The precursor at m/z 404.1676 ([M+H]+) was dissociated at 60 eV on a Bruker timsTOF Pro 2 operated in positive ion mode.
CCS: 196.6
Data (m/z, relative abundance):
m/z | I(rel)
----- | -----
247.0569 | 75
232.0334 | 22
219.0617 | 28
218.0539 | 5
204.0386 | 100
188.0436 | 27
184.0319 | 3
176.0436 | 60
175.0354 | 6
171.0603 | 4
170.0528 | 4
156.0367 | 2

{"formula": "C22H23F2NO4", "fragments": "247.0569 C14H9F2O2+; 232.0334 C13H6F2O2+; 219.0617 C13H9F2O+; 218.0539 C13H8F2O+; 204.0386 C12H6F2O+; 188.0436 C12H6F2+; 176.0436 C11H6F2+; 175.0354 C11H5F2+", "smiles": "COC(=O)C(C)CN(C(=O)c1ccc(-c2ccc(OC)cc2F)cc1F)C1CC1"}
